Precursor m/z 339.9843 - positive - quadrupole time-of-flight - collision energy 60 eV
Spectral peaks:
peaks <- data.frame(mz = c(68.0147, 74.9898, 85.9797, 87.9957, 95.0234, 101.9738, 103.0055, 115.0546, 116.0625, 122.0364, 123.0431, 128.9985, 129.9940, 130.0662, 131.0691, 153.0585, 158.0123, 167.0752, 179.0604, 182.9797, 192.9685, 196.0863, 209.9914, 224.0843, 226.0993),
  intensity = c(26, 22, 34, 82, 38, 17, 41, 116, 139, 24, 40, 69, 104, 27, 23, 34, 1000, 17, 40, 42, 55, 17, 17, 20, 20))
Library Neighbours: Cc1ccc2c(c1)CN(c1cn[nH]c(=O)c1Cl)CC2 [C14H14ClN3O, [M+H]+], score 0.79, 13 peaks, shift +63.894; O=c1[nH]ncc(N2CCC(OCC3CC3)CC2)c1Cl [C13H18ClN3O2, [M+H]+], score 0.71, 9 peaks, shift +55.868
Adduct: [M+H]+
Formula: C13H11BrClN3O
Precursor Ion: C13H12BrClN3O+
Smiles: O=c1[nH]ncc(N2CCc3cc(Br)ccc3C2)c1Cl
